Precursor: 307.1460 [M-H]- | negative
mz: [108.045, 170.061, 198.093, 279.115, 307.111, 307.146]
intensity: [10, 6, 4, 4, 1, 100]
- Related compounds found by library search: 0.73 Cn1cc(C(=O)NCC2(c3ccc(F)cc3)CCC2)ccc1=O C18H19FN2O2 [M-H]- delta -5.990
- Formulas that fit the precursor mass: C13H26Cl2N4 (-0.6 ppm), C16H21FN2O3 (-1.1 ppm), C19H20N2O2 (+2.6 ppm); 15 CHNOPSFCl formulas within 5 ppm
- Best-fit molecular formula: C19H20N2O2
- Give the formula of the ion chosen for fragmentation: C19H19N2O2-
- Give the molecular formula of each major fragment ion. 279.115 C17H15N2O2-; 170.061 C11H8NO-; 108.045 C6H6NO-
- Resolved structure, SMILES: CCOc1ccccc1NC(=O)CCc1cccc2[nH]ccc12
- Library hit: N-(2-ETHOXYPHENYL)-3-(1H-INDOL-4-YL)PROPANAMIDE
- Instrument: Orbitrap ID-X
- CE: 20% (normalized)
